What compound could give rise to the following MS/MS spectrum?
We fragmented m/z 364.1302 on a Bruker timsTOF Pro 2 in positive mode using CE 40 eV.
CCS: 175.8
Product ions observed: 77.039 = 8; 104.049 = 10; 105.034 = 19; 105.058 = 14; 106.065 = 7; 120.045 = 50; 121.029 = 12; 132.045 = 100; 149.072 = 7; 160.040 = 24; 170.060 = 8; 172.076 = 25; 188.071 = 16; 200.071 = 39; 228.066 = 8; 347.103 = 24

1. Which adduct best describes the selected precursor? [M+H]+
2. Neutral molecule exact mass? 363.1219
3. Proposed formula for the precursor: C20H18N3O4+
4. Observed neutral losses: H3N (ammonia) to 347.103
5. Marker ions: 105.034 = benzoyl; 77.039 = phenyl
6. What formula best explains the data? C20H17N3O4
7. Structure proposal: NC(=O)c1ccc(NC(=O)COc2cccc(Oc3ccccn3)c2)cc1
